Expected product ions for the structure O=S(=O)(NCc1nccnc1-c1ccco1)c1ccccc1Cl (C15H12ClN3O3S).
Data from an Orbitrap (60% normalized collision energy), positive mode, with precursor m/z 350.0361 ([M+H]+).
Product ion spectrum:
53.0384 3
77.0383 2 C6H5+
95.0489 10
104.0492 35
105.0445 7
131.0602 100 C8H7N2+
159.0553 16 C9H7N2O+
